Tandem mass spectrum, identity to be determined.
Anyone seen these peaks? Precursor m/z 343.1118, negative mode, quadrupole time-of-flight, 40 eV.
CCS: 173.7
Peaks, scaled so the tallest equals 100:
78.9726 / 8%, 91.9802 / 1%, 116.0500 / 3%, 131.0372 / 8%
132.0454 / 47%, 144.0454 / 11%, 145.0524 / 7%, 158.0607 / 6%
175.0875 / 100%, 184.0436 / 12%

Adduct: [M-H]-
Neutral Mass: 344.1195
Fragments: 184.0436 C8H10NO2S-; 175.0875 C10H11N2O-; 144.0454 C9H6NO-; 132.0454 C8H6NO-; 78.9726 HNO2S-
Formula: C18H20N2O3S
Rdbe: 10
Groups: lactam, sulfonamide, benzene ring
Smiles: Cc1cccc(CS(=O)(=O)NCCN2C(=O)Cc3ccccc32)c1
